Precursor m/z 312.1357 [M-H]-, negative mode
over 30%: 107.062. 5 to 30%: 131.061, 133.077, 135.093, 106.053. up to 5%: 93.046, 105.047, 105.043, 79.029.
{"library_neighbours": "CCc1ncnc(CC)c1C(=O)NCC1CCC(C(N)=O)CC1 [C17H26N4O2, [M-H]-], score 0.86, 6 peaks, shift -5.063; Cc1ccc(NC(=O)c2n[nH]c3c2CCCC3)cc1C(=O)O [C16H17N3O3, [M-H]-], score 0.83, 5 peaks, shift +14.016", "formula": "C17H19N3O3", "groups": "carboxylic acid; amide; benzene ring; imidazole", "smiles": "O=C(Cc1cn2c(n1)CCCC2)NCc1ccc(C(=O)O)cc1", "instrument": "Bruker timsTOF Pro 2", "collision_energy": "60 eV", "ccs": "170.3"}
